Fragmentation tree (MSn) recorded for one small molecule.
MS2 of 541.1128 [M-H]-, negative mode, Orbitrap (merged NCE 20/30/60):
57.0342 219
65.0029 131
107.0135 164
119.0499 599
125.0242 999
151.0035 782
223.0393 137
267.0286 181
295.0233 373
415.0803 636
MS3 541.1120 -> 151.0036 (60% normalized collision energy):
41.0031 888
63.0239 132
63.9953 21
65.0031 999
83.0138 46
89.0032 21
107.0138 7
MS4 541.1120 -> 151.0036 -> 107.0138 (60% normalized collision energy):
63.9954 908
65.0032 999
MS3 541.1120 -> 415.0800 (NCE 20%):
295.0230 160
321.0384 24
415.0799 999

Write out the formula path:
C30H21O10- -(C23H18O6)-> C7H3O4- -(CO2)-> C6H3O2-
C30H21O10- -(C6H6O3)-> C24H15O7-
FORMULA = C30H22O10
NP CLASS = Shikimates and Phenylpropanoids / Flavonoids
SMILES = O=C1CC(c2ccc(O)cc2)Oc2c1c(O)cc(O)c2C1C(=O)c2c(O)cc(O)cc2OC1c1ccc(O)cc1
